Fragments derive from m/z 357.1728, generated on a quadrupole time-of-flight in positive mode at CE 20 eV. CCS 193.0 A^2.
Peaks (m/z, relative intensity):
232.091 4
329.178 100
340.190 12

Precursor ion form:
[M+H-NH3]+
What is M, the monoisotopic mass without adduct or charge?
373.1914
Molecular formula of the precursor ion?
C19H22FN4O2+
Annotate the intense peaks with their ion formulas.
329.178 C18H22FN4O+
The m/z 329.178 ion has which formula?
C18H22FN4O+
Neutral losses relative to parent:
CO (carbon monoxide) to 329.178
So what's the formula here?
C19H24FN5O2
Unsaturation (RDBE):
10
What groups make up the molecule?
amide, benzene ring, aryl fluoride
Proper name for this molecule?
N-(1-carbamoylcyclohexyl)-1-(2-fluorophenyl)-5-propyl-1H-1,2,4-triazole-3-carboxamide
Structural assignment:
CCCc1nc(C(=O)NC2(C(N)=O)CCCCC2)nn1-c1ccccc1F
